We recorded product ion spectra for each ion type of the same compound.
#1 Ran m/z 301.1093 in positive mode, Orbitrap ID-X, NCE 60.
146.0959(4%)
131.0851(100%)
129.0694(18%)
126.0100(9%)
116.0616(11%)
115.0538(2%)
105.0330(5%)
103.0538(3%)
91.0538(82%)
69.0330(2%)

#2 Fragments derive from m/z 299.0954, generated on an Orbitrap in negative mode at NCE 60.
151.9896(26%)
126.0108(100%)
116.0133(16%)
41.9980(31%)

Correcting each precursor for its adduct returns 300.1020 from 301.1093 as [M+H]+, 300.1027 from 299.0954 as [M-H]-.
- Give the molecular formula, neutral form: C17H17ClN2O
- Interpreted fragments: from the [M-H]- precursor, 41.9980 CNO-
- Inferred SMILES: O=C(Nc1ccc(Cl)cc1)N1CCC(c2ccccc2)C1
